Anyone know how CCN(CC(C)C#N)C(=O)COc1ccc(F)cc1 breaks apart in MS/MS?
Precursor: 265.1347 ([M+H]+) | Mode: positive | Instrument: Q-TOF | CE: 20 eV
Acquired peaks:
+++ (above 30% of base peak): m/z 125.040 [C7H6FO+], 198.093 [C10H13FNO2+]
++ (5-30%): m/z 86.060 [C4H8NO+], 87.068 [C4H9NO+], 97.045 [C6H6F+], 111.092 [C6H11N2+], 125.108 [C7H13N2+], 180.083 [C10H11FNO+], 182.099 [C10H13FNO+], 210.093 [C11H13FNO2+], 265.135 [C14H18FN2O2+]
+ (below 5%): m/z 100.076 [C5H10NO+], 154.111 [C8H14N2O+]
Ion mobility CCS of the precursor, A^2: 161.2
